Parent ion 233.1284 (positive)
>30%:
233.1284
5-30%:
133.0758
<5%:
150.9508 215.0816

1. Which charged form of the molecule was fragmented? [M+H]+
2. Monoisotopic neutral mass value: 232.1212
3. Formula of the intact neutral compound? C13H16N2O2
4. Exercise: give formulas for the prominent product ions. 133.0758 C8H9N2+
5. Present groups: carboxylic acid; benzene ring; imidazole
6. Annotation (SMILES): Cc1nc2ccccc2n1C(C(=O)O)C(C)C
7. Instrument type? Orbitrap ID-X
8. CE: NCE 20
